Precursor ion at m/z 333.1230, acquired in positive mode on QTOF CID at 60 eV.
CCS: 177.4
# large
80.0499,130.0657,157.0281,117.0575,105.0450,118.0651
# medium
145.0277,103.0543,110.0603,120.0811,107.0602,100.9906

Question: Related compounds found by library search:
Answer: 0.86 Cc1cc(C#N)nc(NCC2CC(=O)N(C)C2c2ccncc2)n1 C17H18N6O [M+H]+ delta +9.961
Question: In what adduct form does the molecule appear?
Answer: [M+H]+
Question: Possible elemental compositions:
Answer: C15H17ClN6O (+1.5 ppm), C10H22F2N4O2S2 (+1.5 ppm), C9H21FN4O6S (-2.6 ppm), C14H21ClN2O5 (+5.5 ppm); 76 CHNOPSFCl formulas within 10 ppm
Question: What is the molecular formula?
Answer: C15H17ClN6O
Question: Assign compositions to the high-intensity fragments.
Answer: 157.0281 C5H6ClN4+; 145.0277 C4H6ClN4+; 130.0657 C9H8N+; 118.0651 C8H8N+; 117.0575 C8H7N+; 105.0450 C6H5N2+; 103.0543 C8H7+; 80.0499 C5H6N+
Question: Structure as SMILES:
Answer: Nc1ncnc(NCC2CC(=O)N(C)C2c2ccncc2)c1Cl
